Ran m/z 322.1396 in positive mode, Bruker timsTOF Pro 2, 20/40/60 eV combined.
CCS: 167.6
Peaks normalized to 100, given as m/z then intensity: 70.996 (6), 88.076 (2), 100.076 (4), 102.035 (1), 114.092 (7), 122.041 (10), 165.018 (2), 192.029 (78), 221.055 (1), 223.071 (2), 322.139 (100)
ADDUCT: [M+H]+
FORMULA: C16H20FN3OS
SMILES: CN1CCOC(CNCc2csc(-c3ccccc3F)n2)C1
